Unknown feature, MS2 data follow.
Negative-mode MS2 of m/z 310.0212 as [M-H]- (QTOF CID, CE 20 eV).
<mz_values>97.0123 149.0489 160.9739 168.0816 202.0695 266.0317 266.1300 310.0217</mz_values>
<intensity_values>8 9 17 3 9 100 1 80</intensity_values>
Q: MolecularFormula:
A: C13H13NO4S2
Q: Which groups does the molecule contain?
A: carboxylic acid, aniline nitrogen, sulfonamide, benzene ring, thiophene
Q: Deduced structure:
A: Cc1ccc(S(=O)(=O)Nc2c(C)cccc2C(=O)O)s1
